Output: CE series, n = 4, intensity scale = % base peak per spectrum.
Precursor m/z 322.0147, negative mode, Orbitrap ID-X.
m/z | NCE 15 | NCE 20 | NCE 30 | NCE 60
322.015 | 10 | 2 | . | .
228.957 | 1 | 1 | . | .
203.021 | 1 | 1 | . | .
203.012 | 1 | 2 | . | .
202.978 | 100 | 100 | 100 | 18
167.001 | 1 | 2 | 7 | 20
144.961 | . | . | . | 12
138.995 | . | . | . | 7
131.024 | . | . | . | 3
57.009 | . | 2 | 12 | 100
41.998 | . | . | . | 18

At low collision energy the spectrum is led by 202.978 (C7H5Cl2N2O-); at high energy, 57.009 (CHN2O-) takes over.
Adduct: [M-H]-
Formula: C14H11Cl2N3O2
Smiles: O=C(NNC(=O)c1ccc(Cl)cc1Cl)Nc1ccccc1
